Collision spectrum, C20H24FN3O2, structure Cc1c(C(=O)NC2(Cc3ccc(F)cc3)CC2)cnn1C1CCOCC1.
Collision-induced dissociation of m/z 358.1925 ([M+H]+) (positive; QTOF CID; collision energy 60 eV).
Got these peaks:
>30%: 109.0408
5-30%: 166.1032 67.0545
<5%: 137.0645 124.0562 149.0770 82.0282 121.0422 83.0612 147.0600 95.0614
Collision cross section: 187.6
